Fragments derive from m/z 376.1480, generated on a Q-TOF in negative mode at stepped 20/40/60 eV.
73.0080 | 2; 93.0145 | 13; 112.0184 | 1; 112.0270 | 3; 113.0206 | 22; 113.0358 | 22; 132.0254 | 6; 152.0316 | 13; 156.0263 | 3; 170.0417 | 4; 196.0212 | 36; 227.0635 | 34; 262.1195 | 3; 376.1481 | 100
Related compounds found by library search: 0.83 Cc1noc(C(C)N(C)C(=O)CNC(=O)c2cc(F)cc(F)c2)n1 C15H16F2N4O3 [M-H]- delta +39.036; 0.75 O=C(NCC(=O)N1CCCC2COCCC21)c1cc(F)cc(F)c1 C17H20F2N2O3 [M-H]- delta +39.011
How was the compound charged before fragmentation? [M-H]-
Elemental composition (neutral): C19H21F2N3O3
Identify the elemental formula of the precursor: C19H20F2N3O3-
MS2 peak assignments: 227.0635 C10H9F2N2O2-; 196.0212 C9H4F2NO2-; 113.0358 C4H5N2O2-
Structure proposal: COc1c(C)cnc(CN(C)C(=O)CNC(=O)c2cc(F)cc(F)c2)c1C
Structure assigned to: 2-[(3,5-difluorophenyl)formamido]-N-[(4-methoxy-3,5-dimethylpyridin-2-yl)methyl]-N-methylacetamide
